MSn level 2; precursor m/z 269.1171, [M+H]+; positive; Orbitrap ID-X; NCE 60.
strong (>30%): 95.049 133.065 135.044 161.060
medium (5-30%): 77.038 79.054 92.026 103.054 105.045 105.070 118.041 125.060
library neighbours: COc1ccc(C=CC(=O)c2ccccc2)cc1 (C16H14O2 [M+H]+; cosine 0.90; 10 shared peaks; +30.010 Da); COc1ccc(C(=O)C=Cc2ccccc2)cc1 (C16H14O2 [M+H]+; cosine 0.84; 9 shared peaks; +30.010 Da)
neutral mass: 268.1099
candidate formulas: C15H18F2S (+0.4 ppm), C17H16O3 (-0.5 ppm), C7H14F2N6O3 (+1.0 ppm), C12H19F3OS (-3.9 ppm), C12H25ClS2 (+4.5 ppm); 15 CHNOPSFCl formulas within 5 ppm
formula: C17H16O3
class: Phenylpropanoids and polyketides > Linear 1,3-diarylpropanoids > Chalcones and dihydrochalcones
groups: ketone; methoxy; benzene ring
smiles: COc1ccc(C=CC(=O)c2ccc(OC)cc2)cc1
name: 4,4'-Dimethoxychalcone
